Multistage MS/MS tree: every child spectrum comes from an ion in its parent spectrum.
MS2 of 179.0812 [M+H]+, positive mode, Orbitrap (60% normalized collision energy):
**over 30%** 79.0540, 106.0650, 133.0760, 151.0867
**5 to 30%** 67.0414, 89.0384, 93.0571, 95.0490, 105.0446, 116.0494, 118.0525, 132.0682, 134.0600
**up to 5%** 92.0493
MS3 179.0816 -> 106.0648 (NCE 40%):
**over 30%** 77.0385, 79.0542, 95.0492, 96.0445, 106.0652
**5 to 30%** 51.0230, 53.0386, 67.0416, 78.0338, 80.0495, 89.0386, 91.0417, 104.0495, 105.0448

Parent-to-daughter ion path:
C9H11N2O2+ -(C2H3NO2)-> C7H8N+
Question: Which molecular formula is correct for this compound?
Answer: C9H10N2O2
Question: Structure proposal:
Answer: O=C(O)c1ccc2c(n1)CCCN2
Question: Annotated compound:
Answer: 5,6,7,8-tetrahydro-1,5-naphthyridine-2-carboxylic acid
